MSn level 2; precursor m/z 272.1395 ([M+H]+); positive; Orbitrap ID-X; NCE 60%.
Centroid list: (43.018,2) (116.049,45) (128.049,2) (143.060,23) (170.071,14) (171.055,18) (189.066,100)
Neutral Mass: 271.1321
Precursor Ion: C15H18N3O2+
Formula: C15H17N3O2
Rdbe: 9
Smiles: CC1(CNC(=O)c2cnc(-c3ccccc3)[nH]2)COC1
